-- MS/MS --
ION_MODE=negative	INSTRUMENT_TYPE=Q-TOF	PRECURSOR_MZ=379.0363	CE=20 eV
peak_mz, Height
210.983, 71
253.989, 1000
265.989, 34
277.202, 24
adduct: [M+HCOO]-
neutral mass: 334.0388
formula: C15H12Cl2N4O
smiles: O=C(NCc1ccc[nH]1)c1cn(-c2ccc(Cl)c(Cl)c2)cn1
